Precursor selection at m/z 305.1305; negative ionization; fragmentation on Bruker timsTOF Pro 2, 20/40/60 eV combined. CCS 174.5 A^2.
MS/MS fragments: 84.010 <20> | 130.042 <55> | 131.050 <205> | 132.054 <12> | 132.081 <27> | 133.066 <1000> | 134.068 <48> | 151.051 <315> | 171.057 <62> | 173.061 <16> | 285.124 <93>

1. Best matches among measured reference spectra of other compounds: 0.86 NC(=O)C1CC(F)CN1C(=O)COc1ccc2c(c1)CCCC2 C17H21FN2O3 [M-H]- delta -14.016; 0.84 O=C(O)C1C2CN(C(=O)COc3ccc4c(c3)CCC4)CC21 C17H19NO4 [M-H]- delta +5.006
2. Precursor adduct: [M-H]-
3. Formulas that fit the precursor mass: C16H19FN2O3 (-0.6 ppm), C11H19F5N2O2 (+3.6 ppm), C16H22ClF3 (+5.1 ppm), C10H21F3N2O5 (-8.1 ppm), C14H16F2N6 (-8.7 ppm); 32 CHNOPSFCl formulas within 10 ppm
4. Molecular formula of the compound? C16H19FN2O3
5. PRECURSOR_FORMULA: C16H18FN2O3-
6. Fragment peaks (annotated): 285.124 C16H17N2O3-, 171.057 C7H8FN2O2-, 151.051 C7H7N2O2-, 133.066 C9H9O-, 131.050 C9H7O-
7. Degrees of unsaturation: 8
8. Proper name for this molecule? (2S,4R)-1-[2-(2,3-dihydro-1H-inden-5-yloxy)acetyl]-4-fluoropyrrolidine-2-carboxamide
9. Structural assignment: NC(=O)C1CC(F)CN1C(=O)COc1ccc2c(c1)CCC2
